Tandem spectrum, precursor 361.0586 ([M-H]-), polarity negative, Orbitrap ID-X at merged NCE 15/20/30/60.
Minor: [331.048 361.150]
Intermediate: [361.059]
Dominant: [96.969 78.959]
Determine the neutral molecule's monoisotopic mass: 362.0668
What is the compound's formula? C16H15N2O6P
So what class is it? Benzene and substituted derivatives / Diphenylmethanes
Putative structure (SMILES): O=C1NC(c2ccccc2)(c2ccccc2)C(=O)N1COP(=O)(O)O
Compound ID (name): Fosphenytoin
